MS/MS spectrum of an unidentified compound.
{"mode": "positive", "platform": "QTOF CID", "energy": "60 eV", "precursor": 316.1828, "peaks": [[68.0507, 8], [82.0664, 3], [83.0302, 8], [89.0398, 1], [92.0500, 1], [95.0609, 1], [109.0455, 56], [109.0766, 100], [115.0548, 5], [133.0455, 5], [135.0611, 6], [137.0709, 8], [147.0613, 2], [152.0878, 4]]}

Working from [M+H]+: M = 316.1828 - 1.0073 = 315.1755 Da.
Mass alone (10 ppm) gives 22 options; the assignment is C18H22FN3O, error +2.6 ppm, RDBE 9.
The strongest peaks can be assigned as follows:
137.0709 C7H9N2O+, loss of C11H14FN
135.0611 C9H8F+, loss of C9H15N3O
133.0455 C9H6F+, loss of C9H17N3O
115.0548 C9H7+, loss of C9H16FN3O
109.0766 C6H9N2+, loss of C12H14FNO
109.0455 C7H6F+, loss of C11H17N3O; fluorobenzyl
68.0507 C4H6N+, loss of C14H17FN2O
Fragment-to-structure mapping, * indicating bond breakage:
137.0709 *C(=O)Cc1c(C)n[nH]c1C
109.0766 *Cc1c(C)n[nH]c1C
109.0455 *Cc1cccc(F)c1
68.0507 *NC1(*)CCC1
It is 2-(3,5-dimethyl-1H-pyrazol-4-yl)-N-{1-[(3-fluorophenyl)methyl]cyclobutyl}acetamide, C18H22FN3O; SMILES string Cc1n[nH]c(C)c1CC(=O)NC1(Cc2cccc(F)c2)CCC1.
